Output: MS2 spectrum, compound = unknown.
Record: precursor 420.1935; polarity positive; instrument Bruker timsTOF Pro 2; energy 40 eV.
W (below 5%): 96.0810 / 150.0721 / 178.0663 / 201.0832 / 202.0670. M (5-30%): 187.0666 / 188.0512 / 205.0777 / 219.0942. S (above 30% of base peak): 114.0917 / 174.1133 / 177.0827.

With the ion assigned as [M+H]+, the free molecule has mass 420.1935 - 1.0073 = 419.1862.
Candidates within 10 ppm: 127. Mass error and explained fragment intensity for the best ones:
C21H26FN3O5 +1.4 ppm, 100%
C15H30N7O3PS -1.5 ppm, 99%
C22H22FN7O -1.8 ppm, 100%
Tie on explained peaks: C21H26FN3O5 vs C22H22FN7O. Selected C21H26FN3O5 at +1.4 ppm, RDBE 10.
Explained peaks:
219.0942 C12H12FN2O+, loss of C9H15NO4
205.0777 C11H10FN2O+, loss of C10H17NO4
188.0512 C11H7FNO+, loss of C10H20N2O4
187.0666 C11H8FN2+, loss of C10H19NO5
177.0827 C10H10FN2+, loss of C11H17NO5
174.1133 C8H16NO3+, loss of C13H11FN2O2
150.0721 C9H9FN+, loss of C12H18N2O5
114.0917 C6H12NO+, loss of C15H15FN2O4
What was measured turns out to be COC(=O)C(O)C1CCN(C(=O)C(Cc2c[nH]c3cc(F)ccc23)NC(C)=O)CC1, i.e. C21H26FN3O5.
